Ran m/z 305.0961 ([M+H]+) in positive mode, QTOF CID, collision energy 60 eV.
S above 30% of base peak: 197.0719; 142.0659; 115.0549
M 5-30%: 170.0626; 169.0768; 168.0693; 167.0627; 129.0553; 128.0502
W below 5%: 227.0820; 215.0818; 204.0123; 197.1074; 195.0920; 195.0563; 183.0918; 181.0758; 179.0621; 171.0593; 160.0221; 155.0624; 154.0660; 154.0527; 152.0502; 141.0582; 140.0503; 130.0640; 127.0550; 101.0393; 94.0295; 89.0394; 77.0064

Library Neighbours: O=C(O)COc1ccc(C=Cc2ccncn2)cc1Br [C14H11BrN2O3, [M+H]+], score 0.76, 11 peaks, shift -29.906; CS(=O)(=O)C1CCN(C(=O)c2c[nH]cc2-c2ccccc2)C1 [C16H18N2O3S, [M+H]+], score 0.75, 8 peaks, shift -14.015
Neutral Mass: 304.0882
Candidate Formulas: C23H12O (0.0 ppm), C15H16N2O3S (+2.2 ppm), C10H11F3N6O2 (-2.4 ppm), C9H16ClF3N4O2 (-8.4 ppm), C15H13FN2O4 (+9.5 ppm); 59 CHNOPSFCl formulas within 10 ppm
Formula: C15H16N2O3S
Precursor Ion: C15H17N2O3S+
Fragments: 197.0719 C12H9N2O+; 169.0768 C11H9N2+; 154.0660 C11H8N+; 152.0502 C11H6N+; 142.0659 C10H8N+; 140.0503 C10H6N+; 128.0502 C9H6N+; 77.0064 C2H5OS+
Smiles: c1cccc2c(N3CCS(=O)CC3)c(C(=O)OC)cnc12
